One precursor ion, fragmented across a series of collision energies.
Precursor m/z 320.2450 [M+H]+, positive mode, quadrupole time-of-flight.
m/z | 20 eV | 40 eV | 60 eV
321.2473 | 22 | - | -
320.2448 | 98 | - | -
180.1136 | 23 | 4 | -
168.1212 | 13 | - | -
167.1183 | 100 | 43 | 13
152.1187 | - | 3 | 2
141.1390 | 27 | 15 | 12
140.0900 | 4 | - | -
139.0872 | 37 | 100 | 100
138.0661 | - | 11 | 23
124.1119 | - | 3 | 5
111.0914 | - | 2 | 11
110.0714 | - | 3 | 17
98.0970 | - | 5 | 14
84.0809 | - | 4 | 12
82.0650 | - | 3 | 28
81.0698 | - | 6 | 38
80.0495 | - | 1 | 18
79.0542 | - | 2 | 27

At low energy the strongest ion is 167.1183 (C9H15N2O+), but at high energy 139.0872 (C7H11N2O+) outgrows it.
Question: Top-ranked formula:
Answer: C17H29N5O
Question: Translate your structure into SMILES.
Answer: Cc1nn(C(C)C)c(C)c1NC(=O)N1C2CCC1CN(C)CC2
